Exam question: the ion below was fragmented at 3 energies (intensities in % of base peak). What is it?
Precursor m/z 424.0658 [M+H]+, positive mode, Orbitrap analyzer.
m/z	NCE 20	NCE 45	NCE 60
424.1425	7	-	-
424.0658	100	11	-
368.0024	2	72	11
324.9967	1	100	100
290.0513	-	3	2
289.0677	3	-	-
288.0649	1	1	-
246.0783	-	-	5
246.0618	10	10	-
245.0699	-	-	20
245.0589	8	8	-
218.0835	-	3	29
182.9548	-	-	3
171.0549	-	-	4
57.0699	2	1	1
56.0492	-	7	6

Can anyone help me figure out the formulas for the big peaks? 368.0024 C17H11BrN3O2+. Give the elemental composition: C21H18BrN3O2. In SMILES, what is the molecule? CCCCn1c(=O)nc2n(-c3cccc(Br)c3)c3ccccc3cc-2c1=O.
